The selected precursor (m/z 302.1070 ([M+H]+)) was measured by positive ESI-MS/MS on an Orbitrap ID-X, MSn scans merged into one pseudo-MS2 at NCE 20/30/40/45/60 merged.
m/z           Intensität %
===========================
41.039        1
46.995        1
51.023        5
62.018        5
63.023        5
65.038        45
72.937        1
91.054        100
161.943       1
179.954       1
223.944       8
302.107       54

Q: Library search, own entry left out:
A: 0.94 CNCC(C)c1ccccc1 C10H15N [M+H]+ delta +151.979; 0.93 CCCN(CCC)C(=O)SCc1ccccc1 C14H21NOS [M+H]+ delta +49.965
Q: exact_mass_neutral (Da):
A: 301.0997
Q: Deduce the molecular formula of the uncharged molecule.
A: C14H15N5OS
Q: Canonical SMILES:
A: Nc1ncn(Cc2ccccc2)c2nc(SCCO)nc1-2
